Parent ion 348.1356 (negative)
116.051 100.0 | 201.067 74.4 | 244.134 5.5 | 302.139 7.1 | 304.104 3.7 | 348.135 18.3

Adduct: [M-H]-
Formula: C20H19N3O3
Smiles: c1ccc(C)c(NC(=O)c2cc(C(=O)OC)nn2-c2ccccc2)c1C
Name: methyl 5-[(2,6-dimethylphenyl)carbamoyl]-1-phenyl-1H-pyrazole-3-carboxylate
Instrument: Bruker timsTOF Pro 2
Collision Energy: 20 eV
Ccs: 189.0
